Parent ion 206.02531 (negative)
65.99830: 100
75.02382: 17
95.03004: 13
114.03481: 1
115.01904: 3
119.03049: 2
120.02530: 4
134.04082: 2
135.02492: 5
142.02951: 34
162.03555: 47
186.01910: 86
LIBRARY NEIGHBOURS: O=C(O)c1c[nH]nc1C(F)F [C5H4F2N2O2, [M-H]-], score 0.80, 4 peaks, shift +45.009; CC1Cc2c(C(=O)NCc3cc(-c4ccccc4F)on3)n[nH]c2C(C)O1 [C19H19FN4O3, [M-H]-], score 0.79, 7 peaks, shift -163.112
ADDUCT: [M-H]-
CANDIDATE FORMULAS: C6H5N7S (-0.6 ppm), C5H7ClFN5O (+1.3 ppm), C7H11Cl2N3 (-2.0 ppm), C13H5NO2 (+2.7 ppm), C10H6FNO3 (-2.8 ppm); 6 CHNOPSFCl formulas within 5 ppm
FORMULA: C10H6FNO3
SMILES: c1cccc(F)c1-c1oncc1C(=O)O
INSTRUMENT: Orbitrap ID-X, MSn scans merged into one pseudo-MS2
COLLISION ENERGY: stepped or merged NCE 15/20/40/60
